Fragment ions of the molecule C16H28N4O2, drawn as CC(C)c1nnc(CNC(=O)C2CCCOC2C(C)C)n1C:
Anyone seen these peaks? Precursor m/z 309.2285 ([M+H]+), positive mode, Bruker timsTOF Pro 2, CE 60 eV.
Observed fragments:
mz = { 67.054, 71.049, 79.054, 81.070, 82.065, 84.056, 84.081, 94.065, 95.073, 108.081, 110.072, 111.079, 124.087, 126.103, 138.103, 155.130 };
intensity = { 0.03, 0.09, 0.02, 0.04, 0.03, 0.06, 0.25, 0.12, 0.10, 0.08, 0.22, 0.35, 0.04, 1.00, 0.59, 0.09 };
annotation = ["C5H7+", "C4H7O+", "C6H7+", "C6H9+", "C5H8N+", "C3H6N3+", "C5H10N+", "C6H8N+", "C6H9N+", "C7H10N+", "C5H8N3+", "C7H11O+", "C6H10N3+", "C6H12N3+", "C7H12N3+", "C7H15N4+"]
CCS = 177.5
